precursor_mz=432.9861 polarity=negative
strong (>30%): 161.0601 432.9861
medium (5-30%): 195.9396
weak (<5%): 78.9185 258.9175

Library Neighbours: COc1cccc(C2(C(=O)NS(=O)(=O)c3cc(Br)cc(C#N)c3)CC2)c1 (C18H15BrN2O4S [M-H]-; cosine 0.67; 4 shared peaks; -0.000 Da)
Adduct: [M-H]-
Neutral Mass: 433.9936
Formula: C18H15BrN2O4S
Smiles: Cc1cc2c(cc1C)C(C(=O)NS(=O)(=O)c1cc(Br)cc(C#N)c1)CO2
Instrument: Orbitrap ID-X
Collision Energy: 20% (normalized)
